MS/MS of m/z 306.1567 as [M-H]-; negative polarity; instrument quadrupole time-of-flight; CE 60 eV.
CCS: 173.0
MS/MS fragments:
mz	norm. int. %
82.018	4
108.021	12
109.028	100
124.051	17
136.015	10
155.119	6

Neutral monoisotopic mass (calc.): 307.1644. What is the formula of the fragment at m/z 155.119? C8H15N2O-. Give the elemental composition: C14H21N5O3. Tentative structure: CNC(=O)CC1CCN(C(=O)Nc2cc(OC)ncn2)CC1.
